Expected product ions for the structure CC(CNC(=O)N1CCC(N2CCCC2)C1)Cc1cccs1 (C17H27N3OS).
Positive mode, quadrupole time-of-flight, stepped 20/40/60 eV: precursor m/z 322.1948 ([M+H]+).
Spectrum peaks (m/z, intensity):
{{70.0660, 0.02} C4H8N+ | {82.0658, 0.02} C5H8N+ | {84.0815, 0.04} C5H10N+ | {96.0814, 0.04} C6H10N+ | {97.0112, 0.04} C5H5S+ | {113.1082, 0.12} C6H13N2+ | {124.1130, 0.06} C8H14N+ | {139.0873, 0.36} C7H11N2O+ | {141.1395, 0.08} C8H17N2+ | {167.1187, 0.26} C9H15N2O+ | {322.1960, 1.00} C17H28N3OS+}
Collision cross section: 175.8
